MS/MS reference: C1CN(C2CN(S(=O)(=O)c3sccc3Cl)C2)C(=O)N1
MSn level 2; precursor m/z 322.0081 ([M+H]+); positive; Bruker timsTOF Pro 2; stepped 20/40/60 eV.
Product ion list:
322.009 100 C10H13ClN3O3S2+
99.056 79 C4H7N2O+
113.071 48 C5H9N2O+
180.918 39 C4H2ClO2S2+
125.071 36 C6H9N2O+
132.951 21
104.957 14
87.056 13 C3H7N2O+
141.090 12
116.957 12 C4H2ClS+
70.029 7 C3H4NO+
72.984 6
80.050 5 C5H6N+
71.061 5 C3H7N2+
